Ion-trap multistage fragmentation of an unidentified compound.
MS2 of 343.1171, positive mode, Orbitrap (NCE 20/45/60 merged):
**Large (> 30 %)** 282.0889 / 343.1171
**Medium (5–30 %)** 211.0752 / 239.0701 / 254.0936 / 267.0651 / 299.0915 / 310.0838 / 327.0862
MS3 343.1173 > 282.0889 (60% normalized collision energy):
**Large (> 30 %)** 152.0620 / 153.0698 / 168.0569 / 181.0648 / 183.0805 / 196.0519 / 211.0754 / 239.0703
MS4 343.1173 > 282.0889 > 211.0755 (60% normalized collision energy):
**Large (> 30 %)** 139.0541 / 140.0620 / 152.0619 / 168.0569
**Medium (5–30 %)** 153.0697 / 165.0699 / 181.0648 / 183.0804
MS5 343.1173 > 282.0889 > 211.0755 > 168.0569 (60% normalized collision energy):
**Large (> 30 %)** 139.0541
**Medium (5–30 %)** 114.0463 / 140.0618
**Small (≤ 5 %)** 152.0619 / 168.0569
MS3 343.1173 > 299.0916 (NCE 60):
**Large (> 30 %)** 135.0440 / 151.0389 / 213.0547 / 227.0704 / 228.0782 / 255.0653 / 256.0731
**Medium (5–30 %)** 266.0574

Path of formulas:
C19H19O6+ -(C2H5O2)-> C17H14O4+
C19H19O6+ -(C2H4O)-> C17H15O5+
- Which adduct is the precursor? [M+H]+
- Top-ranked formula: C19H18O6
- What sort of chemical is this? Flavonoids
- Pathway, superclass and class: Shikimates and Phenylpropanoids; Flavonoids; Flavonols
- Top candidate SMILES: COc1ccc(-c2oc3cc(OC)cc(OC)c3c(=O)c2OC)cc1
- Title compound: Tetramethylkaempferol
